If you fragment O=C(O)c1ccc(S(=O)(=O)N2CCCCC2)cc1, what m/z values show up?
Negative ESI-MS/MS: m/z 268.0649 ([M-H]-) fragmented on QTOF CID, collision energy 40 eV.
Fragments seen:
over 30%: 139.9936, 148.0437 | 5 to 30%: 63.9627, 64.9708, 76.0321, 224.0738
